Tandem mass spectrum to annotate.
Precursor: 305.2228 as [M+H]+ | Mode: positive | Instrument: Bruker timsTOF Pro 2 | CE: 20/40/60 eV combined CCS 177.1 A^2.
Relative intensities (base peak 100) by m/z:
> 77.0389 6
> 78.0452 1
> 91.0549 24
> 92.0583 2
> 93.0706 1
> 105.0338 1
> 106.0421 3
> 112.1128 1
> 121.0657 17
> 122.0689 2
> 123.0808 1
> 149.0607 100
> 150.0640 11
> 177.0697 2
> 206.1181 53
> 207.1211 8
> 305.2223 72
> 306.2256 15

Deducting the [M+H]+ adduct from the precursor gives 305.2228 - 1.0073 = 304.2155 Da.
We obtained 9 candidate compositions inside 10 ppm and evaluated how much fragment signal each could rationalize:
C18H28N2O2 +1.5 ppm, 62%
C13H29ClN6 +4.3 ppm, 23%
C11H25FN8O +6.5 ppm, 24%
m/z 149.0607 cannot arise from C11H25FN8O, but from C18H28N2O2 it is readily C9H9O2+.
With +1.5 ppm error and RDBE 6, C18H28N2O2 fits the fragments better than the alternatives.
Taking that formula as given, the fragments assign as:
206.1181 C12H16NO2+, loss of C6H13N
149.0607 C9H9O2+, loss of C9H20N2
121.0657 C8H9O+, loss of C10H20N2O
91.0549 C7H7+, loss of C11H22N2O2
77.0389 C6H5+, loss of C12H24N2O2; phenyl
Q: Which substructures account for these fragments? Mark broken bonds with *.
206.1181 *CCCNC(=O)c1ccc(C)c(OC)c1
149.0607 *C(=O)c1ccc(C)c(OC)c1
121.0657 *c1ccc(C)c(OC)c1
91.0549 *c1ccc(C)c(*)c1
Record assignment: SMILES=COc1cc(C(=O)NCCCN2CCCCC2C)ccc1C; formula=C18H28N2O2
